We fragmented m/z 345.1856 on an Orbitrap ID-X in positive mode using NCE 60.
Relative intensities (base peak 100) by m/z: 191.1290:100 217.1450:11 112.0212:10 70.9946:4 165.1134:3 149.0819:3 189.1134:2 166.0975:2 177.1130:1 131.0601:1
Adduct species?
[M+H]+
So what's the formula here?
C17H24N6S
Molecular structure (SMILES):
CC(C)(C)c1nc2c(c(N3CCN(c4cnsn4)CC3)n1)CCC2
